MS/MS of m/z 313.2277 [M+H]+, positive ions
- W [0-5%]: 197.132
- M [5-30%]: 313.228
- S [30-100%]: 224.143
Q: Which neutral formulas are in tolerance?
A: C12H30ClFN6 (-0.1 ppm), C20H28N2O (+0.8 ppm), C10H26F2N8O (+2.1 ppm), C18H33O2P (-4.5 ppm); 5 CHNOPSFCl formulas within 5 ppm
Q: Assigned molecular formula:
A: C20H28N2O
Q: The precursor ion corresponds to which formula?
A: C20H29N2O+
Q: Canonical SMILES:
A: CCc1cccc(CC)c1C(OCCN(C)C)c1ccncc1
Q: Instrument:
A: Orbitrap ID-X
Q: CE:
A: NCE 15
